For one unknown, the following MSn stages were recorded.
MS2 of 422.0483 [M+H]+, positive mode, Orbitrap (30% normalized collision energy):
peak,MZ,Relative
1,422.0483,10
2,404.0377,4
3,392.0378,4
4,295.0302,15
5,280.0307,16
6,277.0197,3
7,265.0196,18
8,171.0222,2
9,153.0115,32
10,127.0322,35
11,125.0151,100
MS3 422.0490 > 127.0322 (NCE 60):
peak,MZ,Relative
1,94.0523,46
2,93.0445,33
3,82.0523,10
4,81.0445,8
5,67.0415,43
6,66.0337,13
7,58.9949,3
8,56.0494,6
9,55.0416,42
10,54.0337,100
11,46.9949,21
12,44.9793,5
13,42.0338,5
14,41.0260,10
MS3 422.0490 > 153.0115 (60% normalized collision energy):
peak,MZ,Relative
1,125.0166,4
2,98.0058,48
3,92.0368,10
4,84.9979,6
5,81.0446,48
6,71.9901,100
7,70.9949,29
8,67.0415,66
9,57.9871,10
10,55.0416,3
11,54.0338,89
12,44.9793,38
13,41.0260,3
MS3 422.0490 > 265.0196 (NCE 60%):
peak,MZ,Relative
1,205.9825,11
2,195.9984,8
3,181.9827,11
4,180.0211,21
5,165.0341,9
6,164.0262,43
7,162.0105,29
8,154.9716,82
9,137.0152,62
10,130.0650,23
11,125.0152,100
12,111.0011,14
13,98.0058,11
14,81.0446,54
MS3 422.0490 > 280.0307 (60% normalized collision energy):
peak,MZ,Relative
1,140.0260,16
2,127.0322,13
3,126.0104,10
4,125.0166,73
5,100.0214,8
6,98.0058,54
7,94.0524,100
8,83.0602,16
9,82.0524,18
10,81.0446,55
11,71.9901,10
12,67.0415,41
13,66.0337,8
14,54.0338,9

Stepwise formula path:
C19H18Cl2N3O2S+ -(C14H11Cl2NO2)-> C5H7N2S+
C19H18Cl2N3O2S+ -(C13H13Cl2NO)-> C6H5N2OS+
C19H18Cl2N3O2S+ -(C7H8ClNO)-> C12H10ClN2OS+
C19H18Cl2N3O2S+ -(C7H7ClO)-> C12H11ClN3OS+
Write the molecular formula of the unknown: C19H17Cl2N3O2S
Give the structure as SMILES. S(CC(=O)Nc1cccc(Cl)c1)c1ncc(CO)n1Cc1ccc(Cl)cc1
